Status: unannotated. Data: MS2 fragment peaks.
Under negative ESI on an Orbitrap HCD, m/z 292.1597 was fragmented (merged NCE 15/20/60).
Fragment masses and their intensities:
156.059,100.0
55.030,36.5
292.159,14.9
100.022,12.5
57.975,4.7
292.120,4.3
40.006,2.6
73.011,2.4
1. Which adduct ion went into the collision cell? [M-H]-
2. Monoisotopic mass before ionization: 293.1674
3. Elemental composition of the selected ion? C14H22N5S-
4. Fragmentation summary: 156.059 C6H10N3S-
5. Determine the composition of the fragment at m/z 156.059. C6H10N3S-
6. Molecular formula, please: C14H23N5S
7. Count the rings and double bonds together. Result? 6
8. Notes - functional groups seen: aniline nitrogen; pyrazole
9. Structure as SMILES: CCCc1nsc(N(C)Cc2cc(C(C)(C)C)n[nH]2)n1
